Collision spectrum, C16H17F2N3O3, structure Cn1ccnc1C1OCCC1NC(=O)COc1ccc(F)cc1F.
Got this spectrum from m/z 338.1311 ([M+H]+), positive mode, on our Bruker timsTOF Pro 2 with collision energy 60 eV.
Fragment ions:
strong (>30%): 148.0882 121.0767 190.0981 149.0719
medium (5-30%): 109.0405 95.0614 83.0617 [C4H7N2+] 96.0691 [C5H8N2+]
